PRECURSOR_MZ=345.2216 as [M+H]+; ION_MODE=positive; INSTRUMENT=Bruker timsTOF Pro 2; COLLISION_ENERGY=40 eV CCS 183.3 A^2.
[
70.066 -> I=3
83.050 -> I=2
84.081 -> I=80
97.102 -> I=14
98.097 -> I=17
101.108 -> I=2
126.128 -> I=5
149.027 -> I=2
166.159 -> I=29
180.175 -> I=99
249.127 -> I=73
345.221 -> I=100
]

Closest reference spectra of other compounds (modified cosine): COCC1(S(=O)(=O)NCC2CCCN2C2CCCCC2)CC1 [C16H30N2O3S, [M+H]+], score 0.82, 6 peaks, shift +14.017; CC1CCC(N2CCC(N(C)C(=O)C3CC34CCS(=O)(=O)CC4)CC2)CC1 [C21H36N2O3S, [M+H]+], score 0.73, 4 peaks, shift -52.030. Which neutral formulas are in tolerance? C17H32N2O3S (+2.8 ppm), C17H32F4S (-5.1 ppm), C9H29ClN10O2 (-5.9 ppm), C10H29FN8O2S (+7.3 ppm), C15H31F3N2OS (+9.9 ppm); 25 CHNOPSFCl formulas within 10 ppm. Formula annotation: C17H32N2O3S. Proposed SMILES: O=S(=O)(CC1CCOC1)NCC1CCCN1CC1CCCCC1.
